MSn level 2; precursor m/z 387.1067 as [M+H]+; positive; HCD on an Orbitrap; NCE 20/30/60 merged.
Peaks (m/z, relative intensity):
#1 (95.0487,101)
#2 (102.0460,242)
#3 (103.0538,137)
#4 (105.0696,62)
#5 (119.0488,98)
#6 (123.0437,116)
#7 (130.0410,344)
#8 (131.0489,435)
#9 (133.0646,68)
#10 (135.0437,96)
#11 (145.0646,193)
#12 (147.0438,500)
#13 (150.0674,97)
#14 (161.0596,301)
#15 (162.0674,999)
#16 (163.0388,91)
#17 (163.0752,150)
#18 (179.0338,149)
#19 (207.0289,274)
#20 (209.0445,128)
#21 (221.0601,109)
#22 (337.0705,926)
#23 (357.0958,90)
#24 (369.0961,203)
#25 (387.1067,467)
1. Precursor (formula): C20H19O8+
2. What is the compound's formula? C20H18O8
3. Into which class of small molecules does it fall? Lignans, neolignans and related compounds / Coumarinolignans
4. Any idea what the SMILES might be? COc1cc(C2Oc3c(OC)cc4ccc(=O)oc4c3OC2CO)ccc1O
5. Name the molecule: Cleomiscosin A
